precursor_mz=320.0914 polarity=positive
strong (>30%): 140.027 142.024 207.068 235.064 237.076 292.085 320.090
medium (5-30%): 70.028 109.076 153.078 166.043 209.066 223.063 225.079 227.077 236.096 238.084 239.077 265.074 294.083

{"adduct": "[M+H]+", "formula": "C14H14ClN5O2", "fragments": "237.076 C13H9N4O+; 235.064 C12H12ClN2O+; 225.079 C11H14ClN2O+; 223.063 C11H12ClN2O+; 207.068 C11H12ClN2+; 166.043 C9H9ClN+; 140.027 C7H7ClN+; 70.028 C3H4NO+", "smiles": "CN(C(=O)c1c[nH]nn1)C1CCN(c2ccccc2Cl)C1=O", "instrument": "Bruker timsTOF Pro 2", "collision_energy": "20 eV", "ccs": "169.5"}
